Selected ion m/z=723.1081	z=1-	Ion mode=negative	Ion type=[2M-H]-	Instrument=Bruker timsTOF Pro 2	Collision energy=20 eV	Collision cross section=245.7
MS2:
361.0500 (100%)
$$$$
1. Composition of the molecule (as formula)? C16H14N2O6S
2. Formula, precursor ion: C32H27N4O12S2-
3. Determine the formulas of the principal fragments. 361.0500 C16H13N2O6S-
